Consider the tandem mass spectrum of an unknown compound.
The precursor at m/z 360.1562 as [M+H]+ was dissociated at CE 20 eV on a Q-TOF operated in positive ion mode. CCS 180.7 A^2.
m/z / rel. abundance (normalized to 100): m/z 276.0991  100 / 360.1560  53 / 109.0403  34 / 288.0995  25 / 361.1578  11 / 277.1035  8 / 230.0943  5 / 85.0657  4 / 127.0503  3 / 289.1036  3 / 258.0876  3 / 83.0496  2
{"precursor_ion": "C18H22N3O5+", "fragments": "288.0995 C14H14N3O4+, 276.0991 C13H14N3O4+, 109.0403 C5H5N2O+", "formula": "C18H21N3O5", "rdbe": "10", "smiles": "Cc1cc(C(=O)Nc2cccc(OCC(=O)O)c2)n(C2CCOCC2)n1"}
